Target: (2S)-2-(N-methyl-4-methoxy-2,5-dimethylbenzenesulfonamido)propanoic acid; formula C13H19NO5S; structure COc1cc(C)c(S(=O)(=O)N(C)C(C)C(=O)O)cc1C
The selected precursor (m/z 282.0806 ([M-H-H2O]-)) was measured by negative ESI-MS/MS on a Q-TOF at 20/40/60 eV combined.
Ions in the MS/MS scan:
m/z 169.033, 100.0% (C8H9O2S-); 184.043, 51.5% (C8H10NO2S-); 121.064, 16.9% (C8H9O-); 282.079, 12.0% (C13H16NO4S-); 106.043, 7.1%; 185.033, 5.8%
Collision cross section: 173.7
